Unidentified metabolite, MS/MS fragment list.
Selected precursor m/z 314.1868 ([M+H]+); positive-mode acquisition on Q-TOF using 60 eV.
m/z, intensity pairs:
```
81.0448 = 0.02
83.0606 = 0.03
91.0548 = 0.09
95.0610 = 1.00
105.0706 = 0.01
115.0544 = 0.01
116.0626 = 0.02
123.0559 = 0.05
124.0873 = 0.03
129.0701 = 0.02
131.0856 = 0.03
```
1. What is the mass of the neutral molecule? 313.1790
2. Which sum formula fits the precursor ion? C18H24N3O2+
3. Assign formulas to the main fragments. 123.0559 C6H7N2O+, 95.0610 C5H7N2+, 91.0548 C7H7+
4. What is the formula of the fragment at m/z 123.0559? C6H7N2O+
5. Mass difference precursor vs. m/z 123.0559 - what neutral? C12H17NO
6. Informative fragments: 91.0548 = benzyl/tropylium
7. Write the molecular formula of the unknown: C18H23N3O2
8. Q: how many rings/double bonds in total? 9
9. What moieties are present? amide, benzene ring, imidazole
10. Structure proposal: CN(Cc1nccn1C)C(=O)COc1ccc2c(c1)CCCC2
